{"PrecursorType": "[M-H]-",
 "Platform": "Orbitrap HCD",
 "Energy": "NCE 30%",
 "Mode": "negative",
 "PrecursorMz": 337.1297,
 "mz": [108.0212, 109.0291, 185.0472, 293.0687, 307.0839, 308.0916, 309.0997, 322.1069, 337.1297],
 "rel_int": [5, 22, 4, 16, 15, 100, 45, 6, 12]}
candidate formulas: C12H19N8O2P (+0.3 ppm), C11H15FN10O2 (+1.9 ppm), C18H18N4O3 (-2.7 ppm), C9H20FN8O3P (-3.0 ppm), C11H23FN6OS2 (+3.2 ppm); 28 CHNOPSFCl formulas within 5 ppm
formula: C18H18N4O3
precursor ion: C18H17N4O3-
smiles: CCOc1ccc(C(=O)Nc2cccc(-c3ncn[nH]3)c2)cc1OC
